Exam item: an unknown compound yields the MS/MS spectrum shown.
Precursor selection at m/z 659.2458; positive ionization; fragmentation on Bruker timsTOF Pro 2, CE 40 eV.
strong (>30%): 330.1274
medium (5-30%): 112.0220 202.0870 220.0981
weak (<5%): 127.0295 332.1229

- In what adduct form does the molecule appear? [2M+H]+
- Candidate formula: C17H19N3O2S
- Functional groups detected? amide, lactam, benzene ring, thiazole
- What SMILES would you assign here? Cc1csc(CNC(=O)c2cccc(CN3CCCC3=O)c2)n1
